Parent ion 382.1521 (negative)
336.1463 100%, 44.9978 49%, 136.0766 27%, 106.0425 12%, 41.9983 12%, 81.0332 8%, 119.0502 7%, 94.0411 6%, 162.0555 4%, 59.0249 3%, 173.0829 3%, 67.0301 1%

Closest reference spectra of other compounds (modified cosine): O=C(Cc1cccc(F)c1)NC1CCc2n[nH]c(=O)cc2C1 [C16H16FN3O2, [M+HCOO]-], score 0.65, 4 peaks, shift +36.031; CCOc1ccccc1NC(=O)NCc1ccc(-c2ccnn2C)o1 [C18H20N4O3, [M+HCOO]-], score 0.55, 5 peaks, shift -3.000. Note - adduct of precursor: [M+HCOO]-. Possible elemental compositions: C18H19N5O2 (+0.1 ppm), C14H24FNO7 (+0.6 ppm), C13H20ClN9 (+2.6 ppm), C13H22F3N5S (-2.7 ppm); 19 CHNOPSFCl formulas within 5 ppm. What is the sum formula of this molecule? C18H19N5O2. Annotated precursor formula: C19H20N5O4-. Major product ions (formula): 336.1463 C18H18N5O2-; 162.0555 C9H8NO2-; 136.0766 C8H10NO-; 119.0502 C8H7O-; 106.0425 C7H6O-; 94.0411 C4H4N3-; 81.0332 C3H3N3-; 41.9983 CNO-. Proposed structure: O=C(NCCc1ccc(O)cc1)Nc1ccn(Cc2ccccn2)n1. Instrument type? Orbitrap ID-X, MSn scans merged into one pseudo-MS2. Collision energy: NCE 15/20/40/60 merged.
